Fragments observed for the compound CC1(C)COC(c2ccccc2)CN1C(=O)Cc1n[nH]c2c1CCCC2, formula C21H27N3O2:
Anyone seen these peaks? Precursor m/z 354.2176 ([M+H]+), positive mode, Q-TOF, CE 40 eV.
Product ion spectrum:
107.0614 [3.2](C6H7N2+) 120.0814 [20.9](C8H10N+) 135.0924 [100.0](C8H11N2+) 163.0872 [40.8](C9H11N2O+) 192.1393 [4.4](C12H18NO+)
237.1398 [5.2] 264.1504 [2.5](C17H18N3+) 265.1352 [10.4](C17H17N2O+)
CCS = 188.7
